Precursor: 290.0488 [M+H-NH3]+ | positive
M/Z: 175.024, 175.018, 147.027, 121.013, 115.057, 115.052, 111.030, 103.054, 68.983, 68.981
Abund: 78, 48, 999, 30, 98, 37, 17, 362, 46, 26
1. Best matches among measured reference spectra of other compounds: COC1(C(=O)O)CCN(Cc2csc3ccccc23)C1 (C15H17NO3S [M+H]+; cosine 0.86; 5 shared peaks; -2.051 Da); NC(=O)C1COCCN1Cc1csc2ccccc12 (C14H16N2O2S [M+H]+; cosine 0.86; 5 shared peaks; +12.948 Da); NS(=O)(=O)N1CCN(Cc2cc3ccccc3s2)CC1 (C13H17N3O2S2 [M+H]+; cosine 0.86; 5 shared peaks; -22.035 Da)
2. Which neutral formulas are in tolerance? C14H14N2O4S (+2.1 ppm), C9H21Cl2N2O3P (+4.5 ppm), C9H15ClN6O2S (+4.9 ppm), C11H16Cl2N4O2 (+9.9 ppm); 70 CHNOPSFCl formulas within 10 ppm
3. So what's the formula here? C14H14N2O4S
4. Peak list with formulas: 147.027 C9H7S+
5. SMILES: Cc1c(C(=O)NC(CC(N)=O)C(=O)O)sc2ccccc12
6. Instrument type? Bruker timsTOF Pro 2
7. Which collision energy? 60 eV
8. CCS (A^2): 161.6
